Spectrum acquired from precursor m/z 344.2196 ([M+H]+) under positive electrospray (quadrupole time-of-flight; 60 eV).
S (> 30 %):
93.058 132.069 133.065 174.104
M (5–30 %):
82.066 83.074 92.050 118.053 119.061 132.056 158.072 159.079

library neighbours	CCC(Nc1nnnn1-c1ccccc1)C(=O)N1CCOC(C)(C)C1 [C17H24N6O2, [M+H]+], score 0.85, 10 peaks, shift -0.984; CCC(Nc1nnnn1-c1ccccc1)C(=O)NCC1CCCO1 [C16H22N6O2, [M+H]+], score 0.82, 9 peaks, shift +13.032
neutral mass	343.2121
formula	C17H25N7O
precursor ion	C17H26N7O+
fragments	133.065 C9H9O+, 93.058 C6H7N+, 92.050 C6H6N+
smiles	CCC(Nc1nnnn1-c1ccccc1)C(=O)N1CCC(CNC)C1
